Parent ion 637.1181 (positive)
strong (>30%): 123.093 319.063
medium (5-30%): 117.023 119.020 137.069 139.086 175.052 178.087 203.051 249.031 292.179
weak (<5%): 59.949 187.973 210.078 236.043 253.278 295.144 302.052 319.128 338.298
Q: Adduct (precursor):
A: [2M+H]+
Q: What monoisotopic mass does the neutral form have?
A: 318.0553
Q: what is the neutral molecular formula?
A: C11H15ClN4O3S
Q: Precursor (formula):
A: C22H31Cl2N8O6S2+
Q: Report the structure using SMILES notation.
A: Cn1ncc(Cl)c1S(=O)(=O)N1CCCC2C(=O)NCC21
Q: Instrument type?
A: Bruker timsTOF Pro 2
Q: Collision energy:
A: 40 eV
Q: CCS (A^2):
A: 238.8
